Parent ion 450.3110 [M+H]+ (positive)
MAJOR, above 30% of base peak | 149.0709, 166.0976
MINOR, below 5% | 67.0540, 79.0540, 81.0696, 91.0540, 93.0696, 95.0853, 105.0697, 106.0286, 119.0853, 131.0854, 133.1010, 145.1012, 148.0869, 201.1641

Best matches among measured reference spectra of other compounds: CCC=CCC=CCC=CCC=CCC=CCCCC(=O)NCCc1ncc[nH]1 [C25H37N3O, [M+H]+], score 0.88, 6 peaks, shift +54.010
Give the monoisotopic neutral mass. 449.3042
Formula: C28H39N3O2
Propose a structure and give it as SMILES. CCC=CCC=CCC=CCC=CCC=CCCCC(=O)NCCNC(=O)c1cccnc1
Name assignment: Nicodicosapent
MS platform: Orbitrap ID-X
Collision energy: NCE 30
